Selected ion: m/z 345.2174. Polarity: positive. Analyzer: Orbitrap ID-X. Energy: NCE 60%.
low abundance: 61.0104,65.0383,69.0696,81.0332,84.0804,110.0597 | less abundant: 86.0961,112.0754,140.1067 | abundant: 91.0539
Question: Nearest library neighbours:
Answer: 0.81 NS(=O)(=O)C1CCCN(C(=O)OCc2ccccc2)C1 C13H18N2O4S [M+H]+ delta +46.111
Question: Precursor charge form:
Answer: [M+H]+
Question: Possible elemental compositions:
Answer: C20H28N2O3 (+0.4 ppm), C12H30ClFN6O2 (-0.5 ppm), C10H26F2N8O3 (+1.5 ppm), C17H32ClF3O (+2.2 ppm), C19H33ClO3 (-4.9 ppm); 17 CHNOPSFCl formulas within 5 ppm
Question: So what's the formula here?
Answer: C20H28N2O3
Question: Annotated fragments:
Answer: 140.1067 C8H14NO+, 112.0754 C6H10NO+, 91.0539 C7H7+, 86.0961 C5H12N+, 69.0696 C5H9+
Question: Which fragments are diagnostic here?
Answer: 91.0539 = benzyl/tropylium
Question: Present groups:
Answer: amide, benzene ring, piperidine
Question: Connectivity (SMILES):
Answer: c1(COC2CC(C(=O)NCCC(=O)N3CCCCC3)C2)ccccc1
Question: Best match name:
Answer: 3-(benzyloxy)-N-[3-oxo-3-(piperidin-1-yl)propyl]cyclobutane-1-carboxamide
